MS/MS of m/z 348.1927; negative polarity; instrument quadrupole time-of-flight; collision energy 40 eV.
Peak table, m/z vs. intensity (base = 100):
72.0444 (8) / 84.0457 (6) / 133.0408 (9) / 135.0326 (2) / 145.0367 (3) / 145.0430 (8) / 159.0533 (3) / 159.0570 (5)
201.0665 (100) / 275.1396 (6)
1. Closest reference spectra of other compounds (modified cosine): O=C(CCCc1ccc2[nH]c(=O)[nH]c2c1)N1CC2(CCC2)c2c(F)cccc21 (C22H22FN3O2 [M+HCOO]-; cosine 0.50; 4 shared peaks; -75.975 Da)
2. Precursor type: [M-H]-
3. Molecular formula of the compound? C18H27N3O4
4. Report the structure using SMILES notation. CNC(=O)CC1(O)CCCN(C(=O)c2cccnc2OCC(C)C)C1
